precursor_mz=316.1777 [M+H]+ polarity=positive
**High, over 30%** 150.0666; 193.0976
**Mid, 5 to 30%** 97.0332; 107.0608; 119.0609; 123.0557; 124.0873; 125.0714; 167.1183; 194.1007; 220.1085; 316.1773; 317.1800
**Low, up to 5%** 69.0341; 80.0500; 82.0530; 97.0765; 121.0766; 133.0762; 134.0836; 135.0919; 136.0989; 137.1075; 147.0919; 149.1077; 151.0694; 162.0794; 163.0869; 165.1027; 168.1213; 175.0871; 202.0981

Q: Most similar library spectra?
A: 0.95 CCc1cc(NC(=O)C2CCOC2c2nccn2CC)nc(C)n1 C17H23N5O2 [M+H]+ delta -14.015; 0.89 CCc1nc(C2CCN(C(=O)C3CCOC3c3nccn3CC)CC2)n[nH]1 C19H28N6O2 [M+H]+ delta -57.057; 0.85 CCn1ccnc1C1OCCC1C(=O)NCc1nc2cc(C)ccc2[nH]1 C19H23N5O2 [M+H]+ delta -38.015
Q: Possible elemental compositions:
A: C13H22FN5O3 (-0.8 ppm), C8H23ClFN9O (+1.9 ppm), C16H21N5O2 (+2.9 ppm), C8H26ClN9S (-5.1 ppm), C13H27F2NO3S (+7.8 ppm); 24 CHNOPSFCl formulas within 10 ppm
Q: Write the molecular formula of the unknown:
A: C16H21N5O2
Q: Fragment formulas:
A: 220.1085 C11H14N3O2+; 193.0976 C10H13N2O2+; 167.1183 C9H15N2O+; 150.0666 C7H8N3O+; 125.0714 C6H9N2O+; 124.0873 C6H10N3+; 123.0557 C6H7N2O+; 107.0608 C6H7N2+
Q: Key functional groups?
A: amide; imidazole
Q: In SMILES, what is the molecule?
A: CCn1ccnc1C1OCCC1C(=O)Nc1cc(C)c(C)nn1
Q: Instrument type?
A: Bruker timsTOF Pro 2
Q: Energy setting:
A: stepped 20/40/60 eV
Q: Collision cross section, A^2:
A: 175.7
